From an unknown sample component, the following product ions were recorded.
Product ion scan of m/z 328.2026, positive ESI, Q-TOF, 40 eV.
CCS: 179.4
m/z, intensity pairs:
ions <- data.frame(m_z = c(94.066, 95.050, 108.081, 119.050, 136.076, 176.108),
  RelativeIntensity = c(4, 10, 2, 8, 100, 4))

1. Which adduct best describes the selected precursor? [M+H]+
2. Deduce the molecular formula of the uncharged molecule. C19H25N3O2
3. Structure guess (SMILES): CCCNC(=O)c1cccc(CNC2CCCc3oc(C)nc32)c1
